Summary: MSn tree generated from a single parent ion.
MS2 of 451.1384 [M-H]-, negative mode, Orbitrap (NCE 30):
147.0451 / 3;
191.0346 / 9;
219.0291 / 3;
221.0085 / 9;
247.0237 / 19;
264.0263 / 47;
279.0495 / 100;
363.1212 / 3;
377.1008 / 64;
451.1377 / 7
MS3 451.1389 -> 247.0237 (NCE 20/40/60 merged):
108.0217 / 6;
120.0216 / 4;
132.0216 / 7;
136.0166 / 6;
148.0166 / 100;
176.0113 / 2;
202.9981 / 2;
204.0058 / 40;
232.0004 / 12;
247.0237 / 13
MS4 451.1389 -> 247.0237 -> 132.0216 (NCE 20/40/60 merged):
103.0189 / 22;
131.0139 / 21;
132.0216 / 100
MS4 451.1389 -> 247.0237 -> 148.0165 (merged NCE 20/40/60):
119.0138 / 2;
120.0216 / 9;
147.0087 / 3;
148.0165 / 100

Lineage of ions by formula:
C25H23O8- -(C13H16O2)-> C12H7O6- -(C4H3O4)-> C8H4O2-
C25H23O8- -(C13H16O2)-> C12H7O6- -(C4H3O3)-> C8H4O3-
Formula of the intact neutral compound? C25H24O8
Predicted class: Benzopyrans / 1-benzopyrans
Give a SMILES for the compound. COC(=O)C1(Cc2ccc3c(c2)C=CC(C)(C)O3)OC(=O)C(OC)=C1c1ccc(O)c(O)c1
